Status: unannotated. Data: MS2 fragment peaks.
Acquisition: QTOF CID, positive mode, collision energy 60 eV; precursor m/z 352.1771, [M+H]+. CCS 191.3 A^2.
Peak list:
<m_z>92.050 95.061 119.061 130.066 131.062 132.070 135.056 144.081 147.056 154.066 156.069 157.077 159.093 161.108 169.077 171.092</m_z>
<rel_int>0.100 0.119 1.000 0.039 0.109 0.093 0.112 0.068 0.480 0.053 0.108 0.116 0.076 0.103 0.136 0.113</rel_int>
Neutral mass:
351.1695
Looking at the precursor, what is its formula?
C19H22N5O2+
Assign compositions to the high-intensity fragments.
169.077 C11H9N2+; 157.077 C10H9N2+; 147.056 C8H7N2O+; 119.061 C7H7N2+; 95.061 C5H7N2+
What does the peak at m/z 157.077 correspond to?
C10H9N2+
Fragment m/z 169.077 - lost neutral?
C8H13N3O2
Identify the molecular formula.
C19H21N5O2
Double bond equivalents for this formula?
12
Functional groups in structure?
amide, aniline nitrogen, benzene ring, pyrrolidine, pyrazole
Structure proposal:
Cc1cnn(Cc2cc(C(=O)Nc3ccccc3N3CCCC3)no2)c1
